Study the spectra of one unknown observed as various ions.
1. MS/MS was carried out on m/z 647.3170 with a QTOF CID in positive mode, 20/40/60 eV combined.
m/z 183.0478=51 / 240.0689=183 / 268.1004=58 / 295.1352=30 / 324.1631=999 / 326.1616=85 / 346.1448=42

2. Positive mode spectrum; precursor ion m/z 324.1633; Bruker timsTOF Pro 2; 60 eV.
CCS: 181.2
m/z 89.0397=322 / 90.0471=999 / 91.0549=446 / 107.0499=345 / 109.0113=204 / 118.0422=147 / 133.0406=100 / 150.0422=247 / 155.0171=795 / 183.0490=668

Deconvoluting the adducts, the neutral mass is 323.1549 from 647.3170 as [2M+H]+, 323.1560 from 324.1633 as [M+H]+.
Q: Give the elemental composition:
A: C17H25NO3S
Q: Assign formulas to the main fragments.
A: from the [2M+H]+ precursor, 324.1631 C17H26NO3S+; 295.1352 C16H23O3S+; 268.1004 C13H18NO3S+; 240.0689 C11H14NO3S+; 183.0478 C9H11O2S+
Q: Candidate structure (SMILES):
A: CCS(=O)(=O)c1cccc(CC(=O)N2CC(C)(C)C2(C)C)c1
